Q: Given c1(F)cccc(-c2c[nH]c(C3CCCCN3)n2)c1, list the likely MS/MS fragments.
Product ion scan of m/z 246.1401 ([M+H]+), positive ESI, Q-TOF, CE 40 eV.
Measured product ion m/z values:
Ion m/z	INTENSITY	annotation
229.114	6.1	C14H14FN2+
213.083	4.2	C13H10FN2+
201.082	4.8	C12H10FN2+
189.084	2.0	C11H10FN2+
175.067	5.9	C10H8FN2+
163.067	100.0	C9H8FN2+
136.056	33.2
135.048	2.3
116.050	4.7	C8H6N+
109.045	18.3	C7H6F+
84.081	38.7	C5H10N+
